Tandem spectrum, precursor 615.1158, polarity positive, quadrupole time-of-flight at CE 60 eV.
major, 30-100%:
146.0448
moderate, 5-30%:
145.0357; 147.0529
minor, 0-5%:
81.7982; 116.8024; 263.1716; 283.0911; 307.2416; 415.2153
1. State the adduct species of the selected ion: [2M+Na]+
2. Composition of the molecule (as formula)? C13H13FN2O3S
3. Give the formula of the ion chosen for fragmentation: C26H26F2N4NaO6S2+
4. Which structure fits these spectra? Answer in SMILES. COc1cccnc1NS(=O)(=O)Cc1cccc(F)c1
